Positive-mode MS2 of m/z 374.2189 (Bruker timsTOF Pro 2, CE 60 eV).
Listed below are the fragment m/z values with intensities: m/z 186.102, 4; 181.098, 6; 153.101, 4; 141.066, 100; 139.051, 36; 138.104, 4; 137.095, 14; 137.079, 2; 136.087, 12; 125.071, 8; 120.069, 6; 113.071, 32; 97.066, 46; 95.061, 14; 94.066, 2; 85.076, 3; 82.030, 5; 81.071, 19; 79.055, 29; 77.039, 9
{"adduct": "[M+H]+", "neutral_mass": "373.2114", "precursor_ion": "C19H28N5O3+", "fragments": "141.066 C6H9N2O2+; 139.051 C6H7N2O2+; 97.066 C6H9O+", "formula": "C19H27N5O3", "rdbe": "9", "groups": "amide; pyrazole; pyrimidine", "smiles": "Cc1cc(CNC(=O)c2c(C)nn(C)c2OCC2CCCCO2)nc(C)n1"}
